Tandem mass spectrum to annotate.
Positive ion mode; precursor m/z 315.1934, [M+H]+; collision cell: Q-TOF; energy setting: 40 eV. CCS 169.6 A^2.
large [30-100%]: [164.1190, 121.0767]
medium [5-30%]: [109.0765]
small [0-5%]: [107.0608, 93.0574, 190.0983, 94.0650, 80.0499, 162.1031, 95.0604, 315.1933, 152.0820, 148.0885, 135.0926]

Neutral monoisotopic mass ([M+H]+): 315.1934 - 1.0073 = 314.1861 Da
formula_candidates=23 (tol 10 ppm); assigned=C16H22N6O; error=+2.0 ppm; rdbe=9
Fragment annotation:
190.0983 C10H12N3O+, loss of C6H11N3
164.1190 C9H14N3+, loss of C7H9N3O
121.0767 C7H9N2+, loss of C9H14N4O
109.0765 C6H9N2+, loss of C10H14N4O
107.0608 C6H7N2+, loss of C10H16N4O
94.0650 C6H8N+, loss of C10H15N5O
93.0574 C6H7N+, loss of C10H16N5O
The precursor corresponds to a C16H22N6O species with structure Cn1cc(CCNC(=O)N2CCN(c3ccncc3)CC2)cn1.
